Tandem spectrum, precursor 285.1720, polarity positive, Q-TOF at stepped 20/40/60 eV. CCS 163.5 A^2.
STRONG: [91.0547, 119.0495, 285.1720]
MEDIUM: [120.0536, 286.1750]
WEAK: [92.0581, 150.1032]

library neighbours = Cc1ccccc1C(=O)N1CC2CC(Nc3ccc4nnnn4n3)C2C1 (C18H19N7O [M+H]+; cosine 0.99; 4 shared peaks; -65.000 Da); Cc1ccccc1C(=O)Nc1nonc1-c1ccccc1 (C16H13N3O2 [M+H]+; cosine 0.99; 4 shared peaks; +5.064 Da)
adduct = [M+H]+
formula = C16H20N4O
fragments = 119.0495 C8H7O+, 91.0547 C7H7+
smiles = C1(c2nncn2C)CCCN(C(=O)c2ccccc2C)C1
name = 3-(4-methyl-4H-1,2,4-triazol-3-yl)-1-(2-methylbenzoyl)piperidine
